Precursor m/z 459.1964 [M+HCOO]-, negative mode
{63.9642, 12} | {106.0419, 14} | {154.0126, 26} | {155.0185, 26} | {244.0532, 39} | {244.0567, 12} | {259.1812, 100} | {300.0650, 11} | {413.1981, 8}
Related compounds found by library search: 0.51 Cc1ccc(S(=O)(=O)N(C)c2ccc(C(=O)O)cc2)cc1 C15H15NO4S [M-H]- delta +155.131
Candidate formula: C23H30N2O3S
Annotated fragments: 259.1812 C16H23N2O-; 244.0567 C14H12O2S-; 155.0185 C7H7O2S-; 106.0419 C7H6O-
double_bond_equivalents: 10
Predicted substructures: amide; sulfone; tertiary amine; benzene ring
Compound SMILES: Cc1ccc(S(=O)(=O)Cc2ccc(C(=O)NCC3(N(C)C)CCCC3)cc2)cc1
Instrument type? Bruker timsTOF Pro 2
Collision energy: 60 eV
CCS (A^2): 206.8
